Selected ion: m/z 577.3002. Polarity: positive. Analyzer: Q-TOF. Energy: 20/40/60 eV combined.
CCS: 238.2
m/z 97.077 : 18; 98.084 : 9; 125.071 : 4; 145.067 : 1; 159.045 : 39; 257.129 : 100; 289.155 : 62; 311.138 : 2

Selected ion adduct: [2M+H]+. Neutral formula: C16H20N2O3. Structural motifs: amide, methoxy, secondary amine, benzene ring, piperazine, furan. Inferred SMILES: C1CN(C(=O)c2oc3ccccc3c2COC)C(C)CN1.
